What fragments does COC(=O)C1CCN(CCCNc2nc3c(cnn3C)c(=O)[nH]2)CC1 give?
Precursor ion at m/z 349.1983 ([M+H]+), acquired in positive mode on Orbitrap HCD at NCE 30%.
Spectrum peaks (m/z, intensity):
<pre>
144.102, 6 C7H14NO2+
178.072, 7 C7H8N5O+
184.133, 7 C10H18NO2+
206.104, 100 C9H12N5O+
349.198, 8 C16H25N6O3+
</pre>
